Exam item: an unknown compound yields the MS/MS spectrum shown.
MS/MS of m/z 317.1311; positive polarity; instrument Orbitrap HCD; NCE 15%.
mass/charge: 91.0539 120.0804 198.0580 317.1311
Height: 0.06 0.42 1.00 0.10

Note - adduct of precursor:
[M+H]+
What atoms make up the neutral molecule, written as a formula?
C17H20N2O2S
Record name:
Tinoridine
What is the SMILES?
CCOC(=O)c1c(N)sc2c1CCN(Cc1ccccc1)C2
